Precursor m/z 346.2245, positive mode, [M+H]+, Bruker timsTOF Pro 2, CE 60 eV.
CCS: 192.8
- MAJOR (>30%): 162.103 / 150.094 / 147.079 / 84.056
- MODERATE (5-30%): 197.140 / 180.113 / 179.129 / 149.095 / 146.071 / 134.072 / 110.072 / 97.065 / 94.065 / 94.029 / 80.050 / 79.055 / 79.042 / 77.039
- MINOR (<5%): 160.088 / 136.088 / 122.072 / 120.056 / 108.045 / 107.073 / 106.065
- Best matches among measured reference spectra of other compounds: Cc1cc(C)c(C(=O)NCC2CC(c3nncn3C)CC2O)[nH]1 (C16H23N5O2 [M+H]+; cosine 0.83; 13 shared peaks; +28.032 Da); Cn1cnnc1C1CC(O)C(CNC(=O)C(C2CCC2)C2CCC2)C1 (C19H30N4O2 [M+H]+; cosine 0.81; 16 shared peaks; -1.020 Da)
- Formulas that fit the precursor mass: C13H30F3N5S (-0.5 ppm), C18H27N5O2 (+2.2 ppm), C13H27F4N5O (+5.9 ppm), C15H31N5O2S (-7.6 ppm), C18H32FNO2S (+10.0 ppm); 19 CHNOPSFCl formulas within 10 ppm
- So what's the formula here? C18H27N5O2
- SMILES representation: CC(C)Cc1c[nH]c(C(=O)NCC2CC(c3nncn3C)CC2O)c1
